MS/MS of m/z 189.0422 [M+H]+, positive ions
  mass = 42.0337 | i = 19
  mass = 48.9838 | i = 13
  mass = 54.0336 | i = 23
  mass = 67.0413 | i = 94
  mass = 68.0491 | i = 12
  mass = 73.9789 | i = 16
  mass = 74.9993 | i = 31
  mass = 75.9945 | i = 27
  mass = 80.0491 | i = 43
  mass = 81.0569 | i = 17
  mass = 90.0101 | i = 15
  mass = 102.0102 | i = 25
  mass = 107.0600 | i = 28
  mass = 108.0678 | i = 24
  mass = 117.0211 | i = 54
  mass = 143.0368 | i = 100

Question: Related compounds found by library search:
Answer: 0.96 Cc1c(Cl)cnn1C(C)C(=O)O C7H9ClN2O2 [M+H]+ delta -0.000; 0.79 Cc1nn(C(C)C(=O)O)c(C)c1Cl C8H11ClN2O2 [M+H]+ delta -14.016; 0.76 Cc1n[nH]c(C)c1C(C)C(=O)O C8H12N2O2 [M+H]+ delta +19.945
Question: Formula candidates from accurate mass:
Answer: C6H9N2O3P (-0.8 ppm), C7H9ClN2O2 (-1.8 ppm), C5H5FN4O3 (+1.9 ppm)
Question: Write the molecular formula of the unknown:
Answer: C7H9ClN2O2
Question: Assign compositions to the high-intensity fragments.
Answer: 143.0368 C6H8ClN2+; 117.0211 C4H6ClN2+; 107.0600 C6H7N2+
Question: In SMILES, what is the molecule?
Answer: Cc1nn(C(C)C(=O)O)cc1Cl
Question: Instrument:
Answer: Orbitrap ID-X
Question: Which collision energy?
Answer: 60% (normalized)
